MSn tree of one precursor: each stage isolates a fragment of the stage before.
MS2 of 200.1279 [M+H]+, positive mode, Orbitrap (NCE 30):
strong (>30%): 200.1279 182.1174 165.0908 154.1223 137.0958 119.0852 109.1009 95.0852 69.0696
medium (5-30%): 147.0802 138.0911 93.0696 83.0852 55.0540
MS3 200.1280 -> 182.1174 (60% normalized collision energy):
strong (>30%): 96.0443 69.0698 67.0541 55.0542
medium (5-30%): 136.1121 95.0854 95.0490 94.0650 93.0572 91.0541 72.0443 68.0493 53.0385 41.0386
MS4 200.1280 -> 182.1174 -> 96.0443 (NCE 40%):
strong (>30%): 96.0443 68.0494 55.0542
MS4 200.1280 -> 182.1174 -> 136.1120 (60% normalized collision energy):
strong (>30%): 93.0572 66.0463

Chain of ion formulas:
C10H18NO3+ -(H2O)-> C10H16NO2+ -(C5H10O)-> C5H6NO+
C10H18NO3+ -(H2O)-> C10H16NO2+ -(CH2O2)-> C9H14N+
{"formula": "C10H17NO3", "smiles": "CC(C)CC1CC(C(=O)O)CC(=O)N1"}
